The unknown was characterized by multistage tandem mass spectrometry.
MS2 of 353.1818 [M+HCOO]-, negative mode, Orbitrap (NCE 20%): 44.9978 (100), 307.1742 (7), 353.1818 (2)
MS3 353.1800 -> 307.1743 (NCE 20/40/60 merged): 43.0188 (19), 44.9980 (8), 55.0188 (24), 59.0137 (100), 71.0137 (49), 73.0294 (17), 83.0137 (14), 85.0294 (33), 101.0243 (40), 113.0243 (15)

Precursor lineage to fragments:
C15H29O9- -(CH2O2)-> C14H27O7-
- Which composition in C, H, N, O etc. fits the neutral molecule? C14H28O7
- Name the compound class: Fatty acyl glycosides
- Proposed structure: CC(C)CCC(O)CCOC1OC(CO)C(O)C(O)C1O
- What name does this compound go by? (2R,3S,4S,5R,6R)-2-(hydroxymethyl)-6-(3-hydroxy-6-methylheptoxy)oxane-3,4,5-triol
